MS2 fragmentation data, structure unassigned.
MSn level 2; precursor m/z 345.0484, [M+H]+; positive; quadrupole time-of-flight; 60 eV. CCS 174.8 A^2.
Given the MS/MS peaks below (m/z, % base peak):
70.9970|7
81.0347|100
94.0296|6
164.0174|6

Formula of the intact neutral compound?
C15H12N4O2S2
Output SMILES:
c1coc(Cn2cnnc2SCc2csc(-c3ccoc3)n2)c1
What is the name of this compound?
4-[(furan-2-yl)methyl]-3-({[2-(furan-3-yl)-1,3-thiazol-4-yl]methyl}sulfanyl)-4H-1,2,4-triazole
